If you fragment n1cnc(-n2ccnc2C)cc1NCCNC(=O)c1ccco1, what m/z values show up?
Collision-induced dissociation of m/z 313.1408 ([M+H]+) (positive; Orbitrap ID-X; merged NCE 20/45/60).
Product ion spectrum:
strong (>30%): 313.141 [C15H17N6O2+] 95.012 [C5H3O2+]
medium (5-30%): 202.109 [C10H12N5+] 176.093 [C8H10N5+] 138.055 [C7H8NO2+] 83.060 [C4H7N2+]
weak (<5%): 295.131 [C15H15N6O+] 187.050
